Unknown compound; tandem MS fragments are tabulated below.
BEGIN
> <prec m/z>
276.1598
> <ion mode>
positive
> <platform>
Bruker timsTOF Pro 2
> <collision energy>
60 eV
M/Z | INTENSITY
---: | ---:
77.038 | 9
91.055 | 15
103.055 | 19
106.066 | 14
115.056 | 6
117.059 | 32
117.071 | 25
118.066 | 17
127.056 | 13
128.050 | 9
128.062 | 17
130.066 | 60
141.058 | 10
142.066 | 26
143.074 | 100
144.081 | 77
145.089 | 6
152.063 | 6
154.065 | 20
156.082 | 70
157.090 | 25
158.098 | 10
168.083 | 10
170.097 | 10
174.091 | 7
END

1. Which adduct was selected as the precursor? [M+H]+
2. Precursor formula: C16H22NO3+
3. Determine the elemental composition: C16H21NO3
4. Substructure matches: amide, benzene ring
5. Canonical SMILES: C1CC2(CCO1)CN(C(=O)COCC)c1ccccc12
